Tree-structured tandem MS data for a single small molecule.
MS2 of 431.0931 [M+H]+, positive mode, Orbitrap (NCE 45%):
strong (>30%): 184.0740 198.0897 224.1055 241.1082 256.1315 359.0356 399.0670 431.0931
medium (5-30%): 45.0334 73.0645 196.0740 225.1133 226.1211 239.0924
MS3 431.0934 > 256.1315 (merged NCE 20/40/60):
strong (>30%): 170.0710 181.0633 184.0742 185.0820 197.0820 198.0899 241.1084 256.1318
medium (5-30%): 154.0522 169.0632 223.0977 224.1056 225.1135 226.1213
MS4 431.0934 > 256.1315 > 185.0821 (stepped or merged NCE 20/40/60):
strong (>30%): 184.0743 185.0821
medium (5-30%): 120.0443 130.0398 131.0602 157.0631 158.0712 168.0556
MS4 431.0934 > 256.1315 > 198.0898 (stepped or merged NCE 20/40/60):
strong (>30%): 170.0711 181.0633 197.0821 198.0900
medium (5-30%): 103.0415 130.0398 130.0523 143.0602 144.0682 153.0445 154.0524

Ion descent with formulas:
C20H20ClN4O3S+ -(C6H4ClO2S)-> C14H16N4O+ -(C4H7O)-> C10H9N4+
C20H20ClN4O3S+ -(C6H4ClO2S)-> C14H16N4O+ -(C3H6O)-> C11H10N4+
Question: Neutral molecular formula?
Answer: C20H19ClN4O3S
Question: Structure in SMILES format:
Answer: COCCCn1c(N)c(S(=O)(=O)c2ccc(Cl)cc2)c2nc3ccccc3nc21
